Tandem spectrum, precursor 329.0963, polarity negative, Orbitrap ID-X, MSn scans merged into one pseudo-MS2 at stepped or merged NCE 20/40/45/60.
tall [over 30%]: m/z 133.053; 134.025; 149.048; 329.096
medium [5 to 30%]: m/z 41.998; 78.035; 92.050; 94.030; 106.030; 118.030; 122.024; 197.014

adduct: [M-H]-
formula: C17H18N2O3S
smiles: CC(=O)Nc1ccc(S(=O)(=O)N2CCc3ccccc3C2)cc1
